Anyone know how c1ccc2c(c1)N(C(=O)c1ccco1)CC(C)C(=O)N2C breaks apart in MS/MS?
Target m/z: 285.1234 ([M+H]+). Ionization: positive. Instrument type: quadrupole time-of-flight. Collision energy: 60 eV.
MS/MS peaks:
92.0500 (9) [C6H6N+]  95.0132 (100) [C5H3O2+]  131.0610 (9) [C8H7N2+]
132.0685 (8) [C8H8N2+]  133.0765 (29) [C8H9N2+]  155.0611 (7) [C10H7N2+]
156.0683 (13) [C10H8N2+]  157.0754 (7) [C10H9N2+]  169.0767 (6) [C11H9N2+]
170.0838 (5) [C11H10N2+]  171.0912 (5) [C11H11N2+]
